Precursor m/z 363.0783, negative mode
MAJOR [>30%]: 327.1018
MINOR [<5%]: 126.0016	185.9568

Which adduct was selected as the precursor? [M+Cl]-. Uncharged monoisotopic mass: 328.1091. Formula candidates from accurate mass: C17H17ClN4O (-0.6 ppm), C17H25ClS2 (+0.8 ppm), C15H13FN6O2 (+1.5 ppm), C12H14F2N6O3 (-2.0 ppm); 34 CHNOPSFCl formulas within 5 ppm. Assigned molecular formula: C17H17ClN4O. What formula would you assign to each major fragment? 327.1018 C17H16ClN4O-. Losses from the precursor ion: ClH (hydrogen chloride) to 327.1018. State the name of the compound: N-[2-(3-Chlorophenyl)-2-methoxypropyl]pyrido[3,4-d]pyrimidin-4-amine. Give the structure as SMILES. c12ccncc1ncnc2NCC(C)(OC)c1cccc(Cl)c1. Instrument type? Orbitrap ID-X. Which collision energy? 20% (normalized).
